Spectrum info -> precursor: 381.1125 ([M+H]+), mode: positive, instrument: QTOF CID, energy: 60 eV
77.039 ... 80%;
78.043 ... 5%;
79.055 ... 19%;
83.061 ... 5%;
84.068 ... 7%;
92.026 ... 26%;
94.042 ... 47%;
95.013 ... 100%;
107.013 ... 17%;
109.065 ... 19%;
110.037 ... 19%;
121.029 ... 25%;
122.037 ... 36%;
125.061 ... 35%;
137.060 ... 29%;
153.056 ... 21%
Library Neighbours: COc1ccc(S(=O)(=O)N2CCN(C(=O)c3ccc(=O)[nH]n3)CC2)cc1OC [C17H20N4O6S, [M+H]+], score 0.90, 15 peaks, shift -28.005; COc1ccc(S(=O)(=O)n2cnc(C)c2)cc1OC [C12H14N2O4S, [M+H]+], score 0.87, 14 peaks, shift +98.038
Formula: C17H20N2O6S
Precursor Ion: C17H21N2O6S+
Fragments: 137.060 C8H9O2+, 125.061 C7H9O2+, 122.037 C7H6O2+, 121.029 C7H5O2+, 95.013 C5H3O2+, 94.042 C6H6O+, 92.026 C6H4O+, 77.039 C6H5+
Smiles: COc1ccc(S(=O)(=O)N2CCN(C(=O)c3ccco3)CC2)cc1OC
